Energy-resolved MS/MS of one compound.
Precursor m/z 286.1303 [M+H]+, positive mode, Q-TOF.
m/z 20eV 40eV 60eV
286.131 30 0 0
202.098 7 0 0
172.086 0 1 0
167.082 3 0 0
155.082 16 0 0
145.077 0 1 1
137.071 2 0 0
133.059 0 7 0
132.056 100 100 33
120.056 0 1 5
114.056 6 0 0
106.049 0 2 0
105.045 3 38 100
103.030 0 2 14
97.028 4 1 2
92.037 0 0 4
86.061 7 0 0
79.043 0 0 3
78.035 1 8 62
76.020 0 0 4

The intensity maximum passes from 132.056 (C7H6N3+) at low energy to 105.045 (C6H5N2+) at high energy.
fragments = 155.082 C7H11N2O2+; 132.056 C7H6N3+; 105.045 C6H5N2+; 103.030 C6H3N2+; 78.035 C5H4N+
formula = C14H15N5O2
smiles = Cc1noc(C2OCCC2CNc2cccnc2C#N)n1
